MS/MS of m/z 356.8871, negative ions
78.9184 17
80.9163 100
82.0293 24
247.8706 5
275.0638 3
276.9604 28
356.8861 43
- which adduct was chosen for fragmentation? [M-H]-
- Assigned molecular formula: C11H8Br2N2O2
- Total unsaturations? 8
- MS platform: Orbitrap ID-X
- Collision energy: NCE 20
